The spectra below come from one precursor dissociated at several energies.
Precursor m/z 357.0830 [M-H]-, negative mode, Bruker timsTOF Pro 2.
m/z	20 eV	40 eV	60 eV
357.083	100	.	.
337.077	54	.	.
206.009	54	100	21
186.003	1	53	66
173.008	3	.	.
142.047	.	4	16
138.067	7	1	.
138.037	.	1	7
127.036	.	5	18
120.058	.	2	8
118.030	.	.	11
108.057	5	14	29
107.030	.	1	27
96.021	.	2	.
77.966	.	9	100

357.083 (C14H15F2N4O3S-) dominates at low energy and 77.966 (NO2S-) at high energy.
- What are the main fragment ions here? 337.077 C14H14FN4O3S-, 206.009 C7H6F2NO2S-, 186.003 C7H5FNO2S-, 127.036 C7H5F2-, 108.057 C5H6N3-, 107.030 C7H4F-, 77.966 NO2S-
- What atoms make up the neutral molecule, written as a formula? C14H16F2N4O3S
- Canonical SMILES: Cc1cc(S(=O)(=O)NCC2CCOC2c2ncn[nH]2)c(F)cc1F
